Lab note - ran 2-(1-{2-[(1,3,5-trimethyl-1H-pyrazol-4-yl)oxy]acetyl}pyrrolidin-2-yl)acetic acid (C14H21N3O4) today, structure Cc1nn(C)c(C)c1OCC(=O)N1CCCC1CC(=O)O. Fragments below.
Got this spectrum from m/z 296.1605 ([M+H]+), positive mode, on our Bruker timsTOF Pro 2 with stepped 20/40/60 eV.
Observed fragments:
70.0653 19 C4H8N+
98.0603 11 C5H8NO+
109.0764 7 C6H9N2+
114.0552 13 C5H8NO2+
123.0920 10 C7H11N2+
125.0713 52 C6H9N2O+
128.0711 8 C6H10NO2+
139.0871 11 C7H11N2O+
149.0714 8 C8H9N2O+
227.1396 44
296.1609 100 C14H22N3O4+
Ion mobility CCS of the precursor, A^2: 162.2
